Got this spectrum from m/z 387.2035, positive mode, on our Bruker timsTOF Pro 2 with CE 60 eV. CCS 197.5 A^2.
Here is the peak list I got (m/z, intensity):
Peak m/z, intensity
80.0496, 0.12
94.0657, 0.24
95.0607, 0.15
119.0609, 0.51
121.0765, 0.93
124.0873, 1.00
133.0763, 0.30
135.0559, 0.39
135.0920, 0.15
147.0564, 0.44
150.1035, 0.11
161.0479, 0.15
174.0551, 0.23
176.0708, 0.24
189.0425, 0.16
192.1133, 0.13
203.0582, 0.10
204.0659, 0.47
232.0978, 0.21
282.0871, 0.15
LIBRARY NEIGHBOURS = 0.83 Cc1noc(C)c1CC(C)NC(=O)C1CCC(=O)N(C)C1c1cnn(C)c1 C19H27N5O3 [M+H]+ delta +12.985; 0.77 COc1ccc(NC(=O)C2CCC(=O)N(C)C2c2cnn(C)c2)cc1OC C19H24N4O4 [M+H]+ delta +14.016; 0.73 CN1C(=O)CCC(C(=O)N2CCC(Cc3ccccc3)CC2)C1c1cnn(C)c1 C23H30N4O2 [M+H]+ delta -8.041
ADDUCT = [M+H]+
CANDIDATE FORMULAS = C13H32ClN6O3P (+0.1 ppm), C14H32Cl2N6O2 (-0.4 ppm), C20H26N4O4 (+2.1 ppm), C19H37Cl2FS (-3.8 ppm), C11H25F3N10S (+6.7 ppm); 78 CHNOPSFCl formulas within 10 ppm
FORMULA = C20H26N4O4
PRECURSOR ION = C20H27N4O4+
FRAGMENTS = 124.0873 C6H10N3+; 121.0765 C7H9N2+; 119.0609 C7H7N2+
SMILES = c1c(NC(=O)C2CCC(=O)N(C)C2c2cnn(C)c2)ccc(OCC)c1OC
NAME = N-(4-ethoxy-3-methoxyphenyl)-1-methyl-2-(1-methyl-1H-pyrazol-4-yl)-6-oxopiperidine-3-carboxamide
